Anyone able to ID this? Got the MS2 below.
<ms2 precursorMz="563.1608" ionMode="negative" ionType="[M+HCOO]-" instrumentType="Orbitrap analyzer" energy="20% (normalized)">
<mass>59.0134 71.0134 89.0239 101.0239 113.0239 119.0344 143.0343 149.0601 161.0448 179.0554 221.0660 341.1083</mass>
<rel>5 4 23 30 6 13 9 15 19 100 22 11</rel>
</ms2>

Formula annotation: C22H30O14
Translate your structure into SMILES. C=CC1C2=CCOC(=O)C2=COC1OC1OC(COC2OC(CO)C(O)C(O)C2O)C(O)C(O)C1O
What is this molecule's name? 6'-O-beta-D-Glucosylgentiopicroside
